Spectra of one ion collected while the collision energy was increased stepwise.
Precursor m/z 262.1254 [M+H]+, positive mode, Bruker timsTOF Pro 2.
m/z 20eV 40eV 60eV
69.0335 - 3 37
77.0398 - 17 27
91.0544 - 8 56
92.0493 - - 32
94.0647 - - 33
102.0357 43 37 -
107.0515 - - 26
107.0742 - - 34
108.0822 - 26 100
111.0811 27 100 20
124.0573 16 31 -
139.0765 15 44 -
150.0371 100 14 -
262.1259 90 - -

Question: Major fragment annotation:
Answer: 150.0371 C5H6F2NO2+; 124.0573 C4H8F2NO+; 111.0811 C7H11O+; 102.0357 C4H5FNO+; 94.0647 C6H8N+; 92.0493 C6H6N+; 91.0544 C7H7+; 77.0398 C3H6FO+
Question: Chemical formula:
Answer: C12H17F2NO3
Question: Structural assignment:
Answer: C=C(C)C1OCCC1C(=O)N1CC(OC(F)F)C1
